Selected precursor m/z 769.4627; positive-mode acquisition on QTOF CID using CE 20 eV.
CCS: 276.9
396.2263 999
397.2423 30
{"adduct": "[2M+Na]+", "formula": "C21H31N3O3", "fragments": "396.2263 C21H31N3NaO3+"}
